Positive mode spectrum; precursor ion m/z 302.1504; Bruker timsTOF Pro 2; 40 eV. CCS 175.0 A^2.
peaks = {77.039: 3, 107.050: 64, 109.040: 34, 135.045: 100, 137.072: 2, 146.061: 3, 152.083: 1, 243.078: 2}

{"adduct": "[M+H]+", "neutral_mass": "301.1426", "precursor_ion": "C16H20N3O3+", "fragments": "135.045 C8H7O2+; 109.040 C5H5N2O+; 107.050 C7H7O+", "diagnostic_ions": "77.039 = phenyl", "formula": "C16H19N3O3", "rdbe": "9", "groups": "carboxylic acid; amide; benzene ring; pyrazole", "smiles": "CCn1nc(C)cc1C(=O)N(C)Cc1ccc(C(=O)O)cc1"}
